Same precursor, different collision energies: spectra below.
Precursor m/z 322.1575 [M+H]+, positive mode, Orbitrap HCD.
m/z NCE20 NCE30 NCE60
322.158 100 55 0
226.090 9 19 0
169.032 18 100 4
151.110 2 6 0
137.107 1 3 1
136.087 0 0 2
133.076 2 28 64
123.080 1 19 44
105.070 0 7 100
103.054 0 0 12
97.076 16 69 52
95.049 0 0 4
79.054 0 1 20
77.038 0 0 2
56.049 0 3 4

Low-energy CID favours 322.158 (C16H24N3O2S+), whereas high-energy CID favours 105.070 (C8H9+).
Assigned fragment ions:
226.090 C11H16NO2S+, 169.032 C8H9O2S+, 133.076 C8H9N2+, 105.070 C8H9+, 103.054 C8H7+, 97.076 C5H9N2+
Write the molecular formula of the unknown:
C16H23N3O2S
Molecular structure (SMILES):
Cc1cc(C)n(C(C)CNS(=O)(=O)c2ccc(C)c(C)c2)n1
